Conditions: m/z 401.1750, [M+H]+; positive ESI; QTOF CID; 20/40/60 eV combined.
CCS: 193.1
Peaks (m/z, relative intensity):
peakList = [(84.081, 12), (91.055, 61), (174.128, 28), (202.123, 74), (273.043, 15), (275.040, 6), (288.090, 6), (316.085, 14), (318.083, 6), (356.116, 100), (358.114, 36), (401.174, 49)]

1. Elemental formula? C21H25ClN4O2
2. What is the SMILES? CN(C)C(=O)c1cnc(NCc2ccc(C(=O)N3CCCCC3)cc2)c(Cl)c1
3. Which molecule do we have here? 5-chloro-N,N-dimethyl-6-({[4-(piperidine-1-carbonyl)phenyl]methyl}amino)pyridine-3-carboxamide
